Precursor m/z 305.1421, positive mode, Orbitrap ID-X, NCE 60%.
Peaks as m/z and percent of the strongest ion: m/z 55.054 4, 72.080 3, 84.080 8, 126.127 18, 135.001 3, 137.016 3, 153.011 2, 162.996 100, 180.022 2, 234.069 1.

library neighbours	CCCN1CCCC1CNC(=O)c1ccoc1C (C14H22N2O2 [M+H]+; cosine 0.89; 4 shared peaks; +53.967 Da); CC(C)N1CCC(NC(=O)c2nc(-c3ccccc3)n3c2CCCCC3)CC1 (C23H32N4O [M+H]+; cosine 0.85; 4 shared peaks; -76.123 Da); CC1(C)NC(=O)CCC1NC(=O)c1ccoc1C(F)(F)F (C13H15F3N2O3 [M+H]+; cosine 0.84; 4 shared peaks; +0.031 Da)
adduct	[M+H]+
formula	C15H20N4OS
fragments	162.996 C7H3N2OS+; 135.001 C6H3N2S+; 126.127 C8H16N+; 84.080 C5H10N+; 72.080 C4H10N+; 55.054 C4H7+
smiles	O=C(NCCCCN1CCCC1)c1ccc2nsnc2c1
